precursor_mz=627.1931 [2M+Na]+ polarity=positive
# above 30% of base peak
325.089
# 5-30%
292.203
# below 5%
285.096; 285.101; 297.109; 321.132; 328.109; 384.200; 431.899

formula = C14H14N4O4
groups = carboxylic acid; amide; benzene ring; morpholine
smiles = O=C(O)C1COCCN1C(=O)c1ccc(-n2cncn2)cc1
instrument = Bruker timsTOF Pro 2
collision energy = stepped 20/40/60 eV
ccs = 252.8
